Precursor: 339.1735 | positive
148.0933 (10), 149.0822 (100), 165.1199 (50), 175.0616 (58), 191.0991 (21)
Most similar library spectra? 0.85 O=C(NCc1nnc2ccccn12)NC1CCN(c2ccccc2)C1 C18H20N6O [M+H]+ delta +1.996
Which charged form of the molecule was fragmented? [M+H]+
Predicted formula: C15H20F2N6O
Propose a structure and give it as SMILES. Cc1cc2nccc(NC(=O)NC3CCN(CC(F)F)CC3)n2n1
Instrument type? Orbitrap ID-X
Which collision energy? 20% (normalized)
